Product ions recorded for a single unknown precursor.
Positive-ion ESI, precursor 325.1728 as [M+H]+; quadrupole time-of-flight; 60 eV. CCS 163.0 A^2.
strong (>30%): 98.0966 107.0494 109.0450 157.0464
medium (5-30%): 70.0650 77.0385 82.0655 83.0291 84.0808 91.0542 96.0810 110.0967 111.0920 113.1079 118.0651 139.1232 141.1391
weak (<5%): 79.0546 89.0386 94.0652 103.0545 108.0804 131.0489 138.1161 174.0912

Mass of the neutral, [M+H]+ basis: 325.1728 - 1.0073 = 324.1655 Da
Exam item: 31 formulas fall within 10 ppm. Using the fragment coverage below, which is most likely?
C12H20N8O3 -1.0 ppm, 80%
C17H22F2N2O2 +1.8 ppm, 100%
C12H23ClF2N6 +4.5 ppm, 75%
C10H19F3N8O +6.6 ppm, 96%
Consensus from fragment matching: C17H22F2N2O2 (+1.8 ppm error, RDBE 7).
Subformula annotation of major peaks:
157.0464 C8H7F2O+, loss of C9H16N2O
139.1232 C8H15N2+, loss of C9H8F2O2
109.0450 C7H6F+, loss of C10H17FN2O2
107.0494 C7H7O+, loss of C10H16F2N2O
98.0966 C6H12N+, loss of C11H11F2NO2
96.0810 C6H10N+, loss of C11H13F2NO2
84.0808 C5H10N+, loss of C12H13F2NO2
Matched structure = 2-[3-(difluoromethoxy)phenyl]-1-{octahydro-1H-pyrrolo[1,2-a][1,4]diazepin-2-yl}ethan-1-one, C17H22F2N2O2, O=C(Cc1cccc(OC(F)F)c1)N1CCCN2CCCC2C1
